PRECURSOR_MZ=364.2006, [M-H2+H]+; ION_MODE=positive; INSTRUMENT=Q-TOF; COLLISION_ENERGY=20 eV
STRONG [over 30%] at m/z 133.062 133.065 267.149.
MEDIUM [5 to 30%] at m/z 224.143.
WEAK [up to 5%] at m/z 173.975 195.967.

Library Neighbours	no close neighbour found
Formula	C22H27N3O2
Precursor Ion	C22H26N3O2+
Groups	alcohol; aniline nitrogen; urea; benzene ring; pyrrolidine
Smiles	CC(NC(=O)NC1c2ccccc2CC1O)c1cccc(N2CCCC2)c1
